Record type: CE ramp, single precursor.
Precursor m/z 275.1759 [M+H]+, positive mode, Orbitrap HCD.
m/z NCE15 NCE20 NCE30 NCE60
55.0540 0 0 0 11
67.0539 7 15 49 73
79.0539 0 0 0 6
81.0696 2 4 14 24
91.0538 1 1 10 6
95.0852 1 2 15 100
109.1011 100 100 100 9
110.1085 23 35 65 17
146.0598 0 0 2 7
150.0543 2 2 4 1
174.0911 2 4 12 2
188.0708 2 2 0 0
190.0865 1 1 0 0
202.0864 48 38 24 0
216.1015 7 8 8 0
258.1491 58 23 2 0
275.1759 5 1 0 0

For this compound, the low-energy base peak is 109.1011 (C8H13+) and the high-energy base peak is 95.0852 (C7H11+).
Formula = C16H22N2O2
Smiles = COc1cc(OC2C(C)(C)C(N)C2(C)C)ccc1C#N
